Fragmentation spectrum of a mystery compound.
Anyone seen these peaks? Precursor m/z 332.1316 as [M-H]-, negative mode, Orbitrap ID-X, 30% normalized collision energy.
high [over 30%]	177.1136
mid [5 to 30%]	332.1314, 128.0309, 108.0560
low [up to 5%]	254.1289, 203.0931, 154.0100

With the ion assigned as [M-H]-, the free molecule has mass 332.1316 + 1.0073 = 333.1389.
Formula: C16H17F2N5O, -3.7 ppm, RDBE 10 (one of 25 candidates at 5 ppm).
MS2 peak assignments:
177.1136 C9H13N4-, loss of C7H3F2NO
128.0309 C6H4F2N-, loss of C10H12N4O
108.0560 C5H6N3-, loss of C11H10F2N2O
The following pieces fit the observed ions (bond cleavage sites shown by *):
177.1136 *N1CCN(c2ccc(C)nn2)CC1
128.0309 *Nc1cc(F)cc(F)c1
108.0560 *N(*)c1ccc(C)nn1
ID: Cc1ccc(N2CCN(C(=O)Nc3cc(F)cc(F)c3)CC2)nn1  FORMULA: C16H17F2N5O
